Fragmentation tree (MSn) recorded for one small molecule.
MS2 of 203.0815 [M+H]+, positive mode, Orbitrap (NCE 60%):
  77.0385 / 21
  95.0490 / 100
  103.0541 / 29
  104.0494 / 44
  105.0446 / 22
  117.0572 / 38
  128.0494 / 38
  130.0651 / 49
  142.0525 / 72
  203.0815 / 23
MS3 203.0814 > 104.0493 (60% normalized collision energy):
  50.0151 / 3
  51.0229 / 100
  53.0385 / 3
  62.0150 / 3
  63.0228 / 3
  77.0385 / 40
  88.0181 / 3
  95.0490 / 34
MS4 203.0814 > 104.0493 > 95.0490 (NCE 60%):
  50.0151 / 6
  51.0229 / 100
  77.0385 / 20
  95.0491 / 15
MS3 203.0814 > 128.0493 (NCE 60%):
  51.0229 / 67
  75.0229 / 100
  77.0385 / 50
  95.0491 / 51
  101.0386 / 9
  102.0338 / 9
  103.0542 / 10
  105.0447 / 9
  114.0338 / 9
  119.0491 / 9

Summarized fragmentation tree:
C11H11N2O2+ -(C2H5NO2)-> C9H6N+
Question: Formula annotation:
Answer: C11H10N2O2
Question: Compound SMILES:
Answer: Cc1cn(-c2ccccc2)nc1C(=O)O
